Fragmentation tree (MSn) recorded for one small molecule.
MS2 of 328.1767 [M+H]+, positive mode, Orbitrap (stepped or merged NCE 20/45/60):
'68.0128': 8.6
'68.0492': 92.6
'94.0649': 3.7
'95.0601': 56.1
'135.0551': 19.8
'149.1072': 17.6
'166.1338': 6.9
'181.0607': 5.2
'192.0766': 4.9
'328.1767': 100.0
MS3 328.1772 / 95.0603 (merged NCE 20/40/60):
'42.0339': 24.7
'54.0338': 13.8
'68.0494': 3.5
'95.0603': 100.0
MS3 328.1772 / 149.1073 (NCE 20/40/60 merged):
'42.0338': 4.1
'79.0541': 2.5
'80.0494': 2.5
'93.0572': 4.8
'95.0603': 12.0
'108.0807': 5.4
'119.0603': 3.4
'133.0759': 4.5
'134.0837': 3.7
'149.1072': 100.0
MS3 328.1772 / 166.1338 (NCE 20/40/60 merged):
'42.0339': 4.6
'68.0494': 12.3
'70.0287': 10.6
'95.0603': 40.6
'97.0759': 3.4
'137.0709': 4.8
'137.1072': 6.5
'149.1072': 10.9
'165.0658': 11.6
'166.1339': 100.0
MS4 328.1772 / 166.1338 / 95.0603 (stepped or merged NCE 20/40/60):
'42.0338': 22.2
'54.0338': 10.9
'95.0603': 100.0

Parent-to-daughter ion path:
C17H22N5O2+, minus C12H15N3O2 gives C5H7N2+
C17H22N5O2+, minus C8H9N3O2 gives C9H13N2+
C17H22N5O2+, minus C8H6N2O2 gives C9H16N3+, minus C4H9N gives C5H7N2+
Question: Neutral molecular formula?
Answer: C17H21N5O2
Question: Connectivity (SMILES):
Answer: C1CN(C(=O)c2cc(=O)[nH]c(C3CC3)n2)CC1Cc1cnn(C)c1
Question: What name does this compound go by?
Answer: 2-cyclopropyl-6-{3-[(1-methyl-1H-pyrazol-4-yl)methyl]pyrrolidine-1-carbonyl}-3,4-dihydropyrimidin-4-one
